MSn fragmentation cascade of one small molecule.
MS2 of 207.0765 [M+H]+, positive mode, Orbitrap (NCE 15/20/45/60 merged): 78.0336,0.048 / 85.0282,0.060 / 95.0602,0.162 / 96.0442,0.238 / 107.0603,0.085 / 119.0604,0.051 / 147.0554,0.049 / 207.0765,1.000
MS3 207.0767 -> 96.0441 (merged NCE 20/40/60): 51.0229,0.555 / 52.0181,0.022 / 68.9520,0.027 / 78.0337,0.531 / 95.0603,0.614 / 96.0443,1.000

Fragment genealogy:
C10H11N2O3+ -(C5H5NO2)-> C5H6NO+
FORMULA: C10H10N2O3
SMILES: CC1(C(=O)O)CC(=O)N=C2C=CC=CN21
